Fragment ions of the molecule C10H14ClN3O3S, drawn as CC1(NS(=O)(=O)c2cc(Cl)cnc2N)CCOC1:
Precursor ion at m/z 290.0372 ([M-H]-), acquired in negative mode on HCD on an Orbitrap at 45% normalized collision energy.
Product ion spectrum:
127.0063   100 "C5H4ClN2-"
190.9682   46 "C5H4ClN2O2S-"
205.9790   40 "C5H5ClN3O2S-"
290.0367   27 "C10H13ClN3O3S-"
164.0381   18 "C5H10NO3S-"
63.9620   13 "O2S-"
91.0297   11 "C5H3N2-"
143.0014   6
141.9934   4
142.0172   4
163.0871   4
141.0095   4
